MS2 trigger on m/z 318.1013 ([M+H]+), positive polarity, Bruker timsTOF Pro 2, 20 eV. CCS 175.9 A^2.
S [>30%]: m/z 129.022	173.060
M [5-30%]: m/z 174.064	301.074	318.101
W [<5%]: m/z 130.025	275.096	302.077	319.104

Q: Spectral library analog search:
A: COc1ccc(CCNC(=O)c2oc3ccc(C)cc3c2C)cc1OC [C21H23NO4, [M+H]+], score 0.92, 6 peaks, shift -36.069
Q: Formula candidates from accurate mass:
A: C13H19NO6S (+2.3 ppm), C16H16ClN3O2 (+2.9 ppm), C11H21F2NO3S2 (+2.9 ppm), C13H17ClF5N (-9.3 ppm); 55 CHNOPSFCl formulas within 10 ppm
Q: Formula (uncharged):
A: C16H16ClN3O2
Q: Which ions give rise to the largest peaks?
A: 301.074 C16H14ClN2O2+, 173.060 C11H9O2+, 129.022 C5H6ClN2+
Q: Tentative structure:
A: CCc1ccc2occ(C(=O)NCc3nn(C)cc3Cl)c2c1
